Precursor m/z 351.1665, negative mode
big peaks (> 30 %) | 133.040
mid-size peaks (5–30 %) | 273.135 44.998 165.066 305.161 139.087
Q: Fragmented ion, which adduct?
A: [M+HCOO]-
Q: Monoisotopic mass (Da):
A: 306.1692
Q: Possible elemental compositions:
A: C10H23ClN8O (-0.1 ppm), C15H30O2S2 (-1.4 ppm), C14H26O7 (+1.5 ppm), C15H22N4O3 (-2.9 ppm); 8 CHNOPSFCl formulas within 5 ppm
Q: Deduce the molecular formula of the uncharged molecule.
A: C15H22N4O3
Q: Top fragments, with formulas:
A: 273.135 C14H17N4O2-; 133.040 C7H5N2O-; 44.998 CHO2-
Q: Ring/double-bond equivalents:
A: 7
Q: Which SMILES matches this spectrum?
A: CNC1(CNC(=O)Nc2cccc(NC(=O)OC)c2)CCC1
Q: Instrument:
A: Orbitrap ID-X
Q: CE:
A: 20% (normalized)
